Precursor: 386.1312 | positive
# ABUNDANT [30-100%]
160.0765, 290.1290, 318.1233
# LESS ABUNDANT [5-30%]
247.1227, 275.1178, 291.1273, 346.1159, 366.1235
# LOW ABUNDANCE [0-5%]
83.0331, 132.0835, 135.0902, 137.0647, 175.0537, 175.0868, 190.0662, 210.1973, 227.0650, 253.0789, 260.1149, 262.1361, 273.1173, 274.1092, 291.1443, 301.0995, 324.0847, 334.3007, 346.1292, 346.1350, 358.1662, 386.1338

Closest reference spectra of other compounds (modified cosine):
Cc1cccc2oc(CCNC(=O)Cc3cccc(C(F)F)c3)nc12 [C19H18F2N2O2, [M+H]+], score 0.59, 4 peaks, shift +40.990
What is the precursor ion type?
[M+H]+
Which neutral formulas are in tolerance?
C20H17F2N3O3 (+0.3 ppm), C22H21ClFNO2 (-1.5 ppm), C17H21ClF5NO (+1.9 ppm), C11H23N5O8S (-7.3 ppm), C12H24F4NO6P (-9.9 ppm); 121 CHNOPSFCl formulas within 10 ppm
Neutral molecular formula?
C20H17F2N3O3
Key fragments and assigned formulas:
318.1233 C19H16N3O2+, 290.1290 C18H16N3O+, 275.1178 C18H15N2O+
Substructures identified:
amide; lactam; benzene ring; indole
Top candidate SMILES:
CC(NC(=O)c1cc2c(OC(F)F)cccc2[nH]1)c1ccc2c(c1)CC(=O)N2
MS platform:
Bruker timsTOF Pro 2
CE:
20 eV
CCS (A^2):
285.5
